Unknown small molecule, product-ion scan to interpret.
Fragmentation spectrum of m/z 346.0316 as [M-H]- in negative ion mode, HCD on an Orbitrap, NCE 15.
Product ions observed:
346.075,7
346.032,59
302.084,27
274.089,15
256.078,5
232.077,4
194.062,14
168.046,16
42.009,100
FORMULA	C14H14BrN5O
SMILES	Cc1cc(-c2ccc(CNc3nnnn3C)o2)ccc1Br
